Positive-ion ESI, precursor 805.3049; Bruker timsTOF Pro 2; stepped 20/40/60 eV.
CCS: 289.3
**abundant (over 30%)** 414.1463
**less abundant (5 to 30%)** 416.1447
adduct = [2M+Na]+
neutral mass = 391.1566
formula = C19H25N3O4S
precursor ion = C38H50N6NaO8S2+
